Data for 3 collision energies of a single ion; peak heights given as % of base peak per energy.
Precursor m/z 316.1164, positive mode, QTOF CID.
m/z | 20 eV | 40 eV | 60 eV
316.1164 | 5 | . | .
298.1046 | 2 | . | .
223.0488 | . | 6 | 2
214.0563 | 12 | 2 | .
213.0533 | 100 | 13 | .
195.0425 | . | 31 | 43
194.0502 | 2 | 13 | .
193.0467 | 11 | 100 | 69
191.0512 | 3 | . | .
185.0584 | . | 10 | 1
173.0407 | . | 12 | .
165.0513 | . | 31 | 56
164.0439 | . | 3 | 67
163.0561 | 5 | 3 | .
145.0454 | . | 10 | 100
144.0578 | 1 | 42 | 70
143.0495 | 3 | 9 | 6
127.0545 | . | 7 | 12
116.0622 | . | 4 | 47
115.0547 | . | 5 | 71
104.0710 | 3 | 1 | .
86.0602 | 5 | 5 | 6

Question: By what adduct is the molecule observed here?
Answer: [M+H]+
Question: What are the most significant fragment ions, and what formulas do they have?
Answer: 213.0533 C11H8F3O+, 195.0425 C11H6F3+, 185.0584 C10H8F3+, 165.0513 C10H7F2+, 127.0545 C10H7+, 116.0622 C9H8+, 115.0547 C9H7+
Question: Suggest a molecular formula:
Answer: C15H16F3NO3
Question: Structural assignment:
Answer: O=C(O)CCCNC(=O)C1CC1c1ccccc1C(F)(F)F
